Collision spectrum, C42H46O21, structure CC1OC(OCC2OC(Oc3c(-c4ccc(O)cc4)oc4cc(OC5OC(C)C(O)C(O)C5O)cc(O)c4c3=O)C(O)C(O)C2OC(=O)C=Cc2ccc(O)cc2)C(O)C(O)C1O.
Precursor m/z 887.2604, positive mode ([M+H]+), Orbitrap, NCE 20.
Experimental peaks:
71.049 3
85.028 7
129.054 5
147.044 57
165.055 6
287.056 100
291.087 4
293.103 2
309.097 14
433.113 60
